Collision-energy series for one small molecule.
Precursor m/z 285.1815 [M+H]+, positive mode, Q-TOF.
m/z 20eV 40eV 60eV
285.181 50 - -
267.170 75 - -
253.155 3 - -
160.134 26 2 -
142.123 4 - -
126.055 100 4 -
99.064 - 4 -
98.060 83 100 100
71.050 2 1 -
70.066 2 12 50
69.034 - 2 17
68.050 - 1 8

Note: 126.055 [C6H8NO2+] is the top peak at low CE, replaced by 98.060 [C5H8NO+] once the energy is high.
Main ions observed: 267.170 C14H23N2O3+, 160.134 C8H18NO2+, 126.055 C6H8NO2+, 98.060 C5H8NO+, 70.066 C4H8N+, 69.034 C4H5O+
Neutral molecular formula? C14H24N2O4
Inferred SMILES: COCC1CN(C(=O)CN2CCCC2=O)CC(C)(C)O1
